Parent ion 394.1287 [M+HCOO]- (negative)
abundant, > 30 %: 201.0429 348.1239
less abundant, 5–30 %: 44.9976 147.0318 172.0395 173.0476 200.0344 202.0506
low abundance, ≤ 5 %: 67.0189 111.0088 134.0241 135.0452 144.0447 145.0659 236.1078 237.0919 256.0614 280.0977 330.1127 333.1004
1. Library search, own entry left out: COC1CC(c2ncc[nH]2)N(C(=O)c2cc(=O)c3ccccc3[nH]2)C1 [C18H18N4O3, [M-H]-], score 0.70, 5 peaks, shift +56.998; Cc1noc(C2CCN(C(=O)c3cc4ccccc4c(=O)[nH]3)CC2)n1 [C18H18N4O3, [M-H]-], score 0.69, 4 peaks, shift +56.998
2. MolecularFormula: C21H19NO4
3. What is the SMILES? Cc1ccc(C(=O)C(C)Oc2cccc(NC(=O)c3ccco3)c2)cc1
4. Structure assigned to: N-{3-[1-methyl-2-(4-methylphenyl)-2-oxoethoxy]phenyl}-2-furamide
5. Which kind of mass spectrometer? Orbitrap ID-X, MSn scans merged into one pseudo-MS2
6. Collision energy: merged NCE 15/20/40/60
